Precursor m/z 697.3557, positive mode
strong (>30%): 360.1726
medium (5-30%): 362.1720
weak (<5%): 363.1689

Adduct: [2M+Na]+
Formula: C17H27N3O2S
Rdbe: 6
Instrument: Bruker timsTOF Pro 2
Collision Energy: 40 eV
Ccs: 269.1
